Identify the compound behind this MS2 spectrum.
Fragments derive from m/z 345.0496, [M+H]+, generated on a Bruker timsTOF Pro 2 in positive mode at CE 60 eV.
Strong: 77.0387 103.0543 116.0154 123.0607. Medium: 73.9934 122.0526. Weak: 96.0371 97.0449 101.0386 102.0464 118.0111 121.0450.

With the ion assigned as [M+H]+, the free molecule has mass 345.0496 - 1.0073 = 344.0423.
Mass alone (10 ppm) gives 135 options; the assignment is C12H13FN4O3S2, error +2.9 ppm, RDBE 8.
Peak-by-peak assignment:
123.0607 C8H8F+, loss of C4H6N4O3S2
122.0526 C8H7F+, loss of C4H7N4O3S2
121.0450 C8H6F+, loss of C4H8N4O3S2
103.0543 C8H7+, loss of C4H7FN4O3S2
77.0387 C6H5+, loss of C6H9FN4O3S2; phenyl
Observed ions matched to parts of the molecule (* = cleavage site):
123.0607 *C(C)c1ccccc1F
122.0526 *C(C)c1ccccc1F
121.0450 *C(C)c1ccccc1F
103.0543 *c1ccccc1C(*)C
Spectrum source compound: CC(C(=O)Nc1nnc(NS(C)(=O)=O)s1)c1ccccc1F, C12H13FN4O3S2.
